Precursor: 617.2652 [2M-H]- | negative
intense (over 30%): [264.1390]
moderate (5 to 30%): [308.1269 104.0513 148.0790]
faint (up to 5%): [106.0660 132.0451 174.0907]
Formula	C19H19NO3
Fragments	308.1269 C19H18NO3-, 264.1390 C18H18NO-, 106.0660 C7H8N-, 104.0513 C7H6N-
Groups	carboxylic acid; amide; benzene ring
Smiles	O=C(CC1CCc2ccccc21)NCc1cccc(C(=O)O)c1
Instrument	Bruker timsTOF Pro 2
Collision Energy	60 eV
Ccs	246.2
